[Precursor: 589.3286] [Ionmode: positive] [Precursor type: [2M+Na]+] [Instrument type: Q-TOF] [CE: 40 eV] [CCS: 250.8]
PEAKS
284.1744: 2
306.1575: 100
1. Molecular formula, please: C17H21N3O
2. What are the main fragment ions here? 306.1575 C17H21N3NaO+
